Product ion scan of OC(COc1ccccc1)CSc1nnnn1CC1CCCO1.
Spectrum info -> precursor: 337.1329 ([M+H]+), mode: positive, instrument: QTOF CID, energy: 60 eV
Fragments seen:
77.0386	100
79.0543	37
91.0540	15
103.0547	45
105.0702	79
107.0495	9
115.0549	7
137.0063	11
Ion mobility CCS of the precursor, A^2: 179.7
